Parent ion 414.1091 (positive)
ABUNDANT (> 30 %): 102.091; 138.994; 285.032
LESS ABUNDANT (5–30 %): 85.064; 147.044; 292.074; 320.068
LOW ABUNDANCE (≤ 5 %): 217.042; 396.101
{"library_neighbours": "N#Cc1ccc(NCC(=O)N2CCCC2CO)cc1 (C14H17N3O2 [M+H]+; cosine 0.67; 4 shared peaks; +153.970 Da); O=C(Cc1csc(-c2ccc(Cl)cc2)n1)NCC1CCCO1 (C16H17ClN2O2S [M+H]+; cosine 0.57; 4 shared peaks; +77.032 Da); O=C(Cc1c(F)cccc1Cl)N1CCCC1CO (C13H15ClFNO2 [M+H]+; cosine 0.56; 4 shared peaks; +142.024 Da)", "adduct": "[M+H]+", "neutral_mass": "413.1030", "formula": "C22H20ClNO5", "precursor_ion": "C22H21ClNO5+", "smiles": "O=C1C(=O)N(CC2CCCO2)C(c2ccc(O)cc2)C1=C(O)c1ccc(Cl)cc1", "instrument": "Orbitrap ID-X", "collision_energy": "NCE 30%"}
